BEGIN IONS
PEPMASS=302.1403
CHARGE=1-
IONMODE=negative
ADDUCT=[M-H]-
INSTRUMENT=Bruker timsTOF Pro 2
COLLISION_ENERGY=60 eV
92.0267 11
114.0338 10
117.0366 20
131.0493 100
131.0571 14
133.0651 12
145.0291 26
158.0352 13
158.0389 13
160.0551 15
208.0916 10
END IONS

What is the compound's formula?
C17H21NO4
Compound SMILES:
COc1cccc(C2CC2C(=O)N2CCC(C)(C(=O)O)C2)c1
Assigned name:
1-[2-(3-methoxyphenyl)cyclopropanecarbonyl]-3-methylpyrrolidine-3-carboxylic acid
